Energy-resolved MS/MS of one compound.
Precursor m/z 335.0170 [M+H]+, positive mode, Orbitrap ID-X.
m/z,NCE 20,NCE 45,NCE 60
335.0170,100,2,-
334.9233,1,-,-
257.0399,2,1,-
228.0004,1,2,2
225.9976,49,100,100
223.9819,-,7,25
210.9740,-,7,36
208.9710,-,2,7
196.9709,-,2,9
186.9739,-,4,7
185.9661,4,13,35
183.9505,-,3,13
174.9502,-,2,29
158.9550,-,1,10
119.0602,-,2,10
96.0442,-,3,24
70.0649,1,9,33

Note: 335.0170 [C10H16BrN4O2S+] is the top peak at low CE, replaced by 225.9976 [C8H9BrN3+] once the energy is high.
{"formula": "C10H15BrN4O2S", "smiles": "CN(C1CCN(c2ncc(Br)cn2)C1)S(C)(=O)=O"}
